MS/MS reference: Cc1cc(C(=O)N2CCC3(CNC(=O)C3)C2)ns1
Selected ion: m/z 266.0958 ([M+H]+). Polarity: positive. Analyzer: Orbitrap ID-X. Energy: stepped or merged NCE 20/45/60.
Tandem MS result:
266.096 826 C12H16N3O2S+
248.085 35 C12H14N3OS+
144.011 999
126.001 81 C5H4NOS+
124.076 34 C7H10NO+
116.016 126
98.990 51
98.006 383 C4H4NS+
70.995 148
69.974 24
54.034 41 C3H4N+
44.979 52
